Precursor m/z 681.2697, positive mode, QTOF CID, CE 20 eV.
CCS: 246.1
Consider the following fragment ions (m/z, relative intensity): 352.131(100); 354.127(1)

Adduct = [2M+Na]+
Neutral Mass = 329.1409
Formula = C14H23N3O4S
